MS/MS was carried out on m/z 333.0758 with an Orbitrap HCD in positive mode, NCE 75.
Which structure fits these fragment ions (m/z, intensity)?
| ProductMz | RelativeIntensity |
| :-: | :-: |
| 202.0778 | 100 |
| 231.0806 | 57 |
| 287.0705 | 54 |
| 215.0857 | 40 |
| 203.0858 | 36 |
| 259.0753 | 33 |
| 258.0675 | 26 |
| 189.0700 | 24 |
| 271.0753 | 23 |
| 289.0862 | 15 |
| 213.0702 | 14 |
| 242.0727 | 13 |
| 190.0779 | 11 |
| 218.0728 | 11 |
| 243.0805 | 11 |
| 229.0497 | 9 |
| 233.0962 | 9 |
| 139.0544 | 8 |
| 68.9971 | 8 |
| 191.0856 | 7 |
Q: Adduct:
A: [M+H]+
Q: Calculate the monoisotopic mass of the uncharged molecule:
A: 332.0685
Q: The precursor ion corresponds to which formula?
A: C20H13O5+
Q: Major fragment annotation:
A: 289.0862 C19H13O3+, 287.0705 C19H11O3+, 271.0753 C19H11O2+, 259.0753 C18H11O2+, 258.0675 C18H10O2+
Q: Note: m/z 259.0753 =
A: C18H11O2+
Q: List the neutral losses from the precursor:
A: CO2 (carbon dioxide) to 289.0862, CH2O2 (formic acid (or H2O + CO)) to 287.0705
Q: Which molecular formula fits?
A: C20H12O5
Q: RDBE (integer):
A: 15
Q: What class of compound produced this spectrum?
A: Benzopyrans / 1-benzopyrans
Q: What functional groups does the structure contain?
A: lactone, phenol, benzene ring
Q: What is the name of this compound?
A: fluorescein
Q: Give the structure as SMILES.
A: O=C1OC2(c3ccc(O)cc3Oc3cc(O)ccc32)c2ccccc21
